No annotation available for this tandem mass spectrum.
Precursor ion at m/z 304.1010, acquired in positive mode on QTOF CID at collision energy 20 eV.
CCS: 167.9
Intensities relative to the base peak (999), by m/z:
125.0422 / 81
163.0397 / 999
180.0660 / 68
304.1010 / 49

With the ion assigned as [M+H]+, the free molecule has mass 304.1010 - 1.0073 = 303.0937.
Mass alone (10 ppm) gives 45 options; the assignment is C16H17NO3S, error +2.7 ppm, RDBE 9.
Annotated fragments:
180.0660 C9H10NO3+, loss of C7H8S
163.0397 C9H7O3+, loss of C7H11NS
125.0422 C7H9S+, loss of C9H9NO3
Pretty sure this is CC(Cc1ccsc1)NC(=O)c1ccc2c(c1)OCCO2 - formula checks out as C16H17NO3S.
